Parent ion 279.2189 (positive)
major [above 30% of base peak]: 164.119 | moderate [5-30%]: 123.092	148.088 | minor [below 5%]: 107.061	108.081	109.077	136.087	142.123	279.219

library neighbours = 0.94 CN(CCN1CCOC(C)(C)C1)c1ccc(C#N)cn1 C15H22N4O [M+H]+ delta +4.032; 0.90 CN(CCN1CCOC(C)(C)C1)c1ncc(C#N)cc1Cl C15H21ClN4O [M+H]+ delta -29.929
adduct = [M+H]+
formula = C15H26N4O
fragments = 164.119 C9H14N3+; 148.088 C8H10N3+; 123.092 C7H11N2+
rdbe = 5
smiles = Cc1cc(C)nc(N(C)CCN2CCOC(C)(C)C2)n1
instrument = Bruker timsTOF Pro 2
collision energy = 20/40/60 eV combined
ccs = 163.9
